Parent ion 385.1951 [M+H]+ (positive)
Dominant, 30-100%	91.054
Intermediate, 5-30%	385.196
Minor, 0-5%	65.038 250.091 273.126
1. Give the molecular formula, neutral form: C20H22F2N6
2. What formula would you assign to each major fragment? 91.054 C7H7+
3. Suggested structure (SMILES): FC(F)c1nnc2ccc(N3CC4CCN(Cc5ccccc5)CC4C3)nn12
4. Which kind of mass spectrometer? Bruker timsTOF Pro 2
5. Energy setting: 40 eV
6. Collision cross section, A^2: 192.6
